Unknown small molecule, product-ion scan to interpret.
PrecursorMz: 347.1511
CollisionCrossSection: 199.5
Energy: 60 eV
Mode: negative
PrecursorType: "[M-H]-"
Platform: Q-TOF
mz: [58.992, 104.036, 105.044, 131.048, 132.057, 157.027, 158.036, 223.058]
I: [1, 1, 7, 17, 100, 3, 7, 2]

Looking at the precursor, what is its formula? C20H19N4O2-
Identify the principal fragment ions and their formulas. 158.036 C8H4N3O-; 132.057 C7H6N3-; 131.048 C9H7O-
What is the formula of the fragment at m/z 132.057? C7H6N3-
Which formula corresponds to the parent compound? C20H20N4O2
Assigned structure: c1ccc(NC(=O)C2CCC(=O)N2Cc2ccc(C)cc2)c2[nH]ncc12
